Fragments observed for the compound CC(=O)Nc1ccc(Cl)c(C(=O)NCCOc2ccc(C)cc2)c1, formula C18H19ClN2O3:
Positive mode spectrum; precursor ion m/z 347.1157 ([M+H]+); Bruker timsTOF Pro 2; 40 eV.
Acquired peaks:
**LARGE (> 30 %)** 168.022; 196.017
**MEDIUM (5–30 %)** 126.011; 195.032; 239.058
